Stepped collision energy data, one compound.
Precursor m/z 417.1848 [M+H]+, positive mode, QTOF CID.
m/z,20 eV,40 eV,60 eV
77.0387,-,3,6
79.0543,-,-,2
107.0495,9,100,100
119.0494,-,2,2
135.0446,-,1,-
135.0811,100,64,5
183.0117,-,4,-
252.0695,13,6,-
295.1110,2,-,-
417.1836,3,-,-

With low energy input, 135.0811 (C9H11O+) is the prominent product ion; with high energy input, 107.0495 (C7H7O+) is.
{"fragments": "252.0695 C12H14NO3S+, 135.0811 C9H11O+, 107.0495 C7H7O+", "formula": "C22H28N2O4S", "smiles": "CCOc1ccc(CN(C)C(=O)c2cc(S(=O)(=O)N3CCCC3)ccc2C)cc1"}
